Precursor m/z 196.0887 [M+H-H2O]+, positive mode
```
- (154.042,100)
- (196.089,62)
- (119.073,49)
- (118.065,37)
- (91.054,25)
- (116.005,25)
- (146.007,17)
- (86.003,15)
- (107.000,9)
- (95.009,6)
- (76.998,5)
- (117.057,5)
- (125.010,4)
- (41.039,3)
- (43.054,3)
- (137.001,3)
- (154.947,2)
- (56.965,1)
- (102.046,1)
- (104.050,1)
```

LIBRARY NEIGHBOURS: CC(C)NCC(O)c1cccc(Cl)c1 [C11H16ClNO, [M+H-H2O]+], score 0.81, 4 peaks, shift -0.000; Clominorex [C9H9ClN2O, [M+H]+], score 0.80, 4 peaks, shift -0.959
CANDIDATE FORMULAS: C11H16ClNO (-0.3 ppm), C10H16NO2P (+0.6 ppm), C6H13F2N3O3 (-2.4 ppm), C9H12FN3O2 (+3.0 ppm), C7H17FNO3P (-4.8 ppm)
FORMULA: C11H16ClNO
FRAGMENTS: 154.042 C8H9ClN+, 119.073 C8H9N+, 118.065 C8H8N+
DIAGNOSTIC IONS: 91.054 = benzyl/tropylium
SMILES: c1ccc(C(O)CNC(C)C)c(Cl)c1
NAME: Clorprenaline
INSTRUMENT: Orbitrap ID-X
COLLISION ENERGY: NCE 20/30/60 merged
